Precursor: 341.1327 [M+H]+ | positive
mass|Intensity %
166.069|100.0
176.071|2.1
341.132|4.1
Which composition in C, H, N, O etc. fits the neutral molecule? C19H20N2O2S
Main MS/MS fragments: 166.069 C9H12NS+
Detected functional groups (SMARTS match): amide; benzene ring; furan; thiazole
Compound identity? 3-methyl-N-[1-(4-methyl-1,3-thiazol-2-yl)cyclopentyl]-1-benzofuran-2-carboxamide
In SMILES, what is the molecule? C1CCCC1(NC(=O)c1oc2ccccc2c1C)c1nc(C)cs1
Instrument: Bruker timsTOF Pro 2
Which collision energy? 20 eV
CCS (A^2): 183.2
